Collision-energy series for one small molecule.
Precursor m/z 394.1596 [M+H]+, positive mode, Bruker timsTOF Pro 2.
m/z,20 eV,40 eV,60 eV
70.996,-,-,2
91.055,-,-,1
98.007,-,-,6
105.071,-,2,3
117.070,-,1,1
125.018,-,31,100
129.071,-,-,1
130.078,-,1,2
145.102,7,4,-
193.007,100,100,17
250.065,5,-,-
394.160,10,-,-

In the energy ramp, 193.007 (C8H5N2O2S+) starts as the base peak and 125.018 (C5H5N2S+) ends as it.
1. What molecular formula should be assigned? C22H23N3O2S
2. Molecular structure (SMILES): Cc1ccccc1C1CC(N(C(=O)c2cnc3scc(C)n3c2=O)C2CC2)C1
